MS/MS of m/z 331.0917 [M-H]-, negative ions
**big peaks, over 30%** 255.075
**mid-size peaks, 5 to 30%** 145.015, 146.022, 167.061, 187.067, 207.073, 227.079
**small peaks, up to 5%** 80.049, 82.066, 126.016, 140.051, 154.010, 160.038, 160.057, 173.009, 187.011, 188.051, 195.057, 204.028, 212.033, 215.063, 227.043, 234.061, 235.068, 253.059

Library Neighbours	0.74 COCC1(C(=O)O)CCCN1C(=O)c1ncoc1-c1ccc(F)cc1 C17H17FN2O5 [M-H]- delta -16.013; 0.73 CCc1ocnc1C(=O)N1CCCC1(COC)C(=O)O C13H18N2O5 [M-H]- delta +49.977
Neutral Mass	332.0984
Candidate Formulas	C14H15F3N2O4 (+1.8 ppm), C18H18FO3P (+3.7 ppm), C9H22ClN4O5P (-8.0 ppm); 79 CHNOPSFCl formulas within 10 ppm
Formula	C14H15F3N2O4
Name	2-(methoxymethyl)-1-[5-(trifluoromethyl)pyridine-2-carbonyl]pyrrolidine-2-carboxylic acid
Smiles	COCC1(C(=O)O)CCCN1C(=O)c1ccc(C(F)(F)F)cn1
Instrument	Bruker timsTOF Pro 2
Collision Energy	40 eV
Ccs	168.7
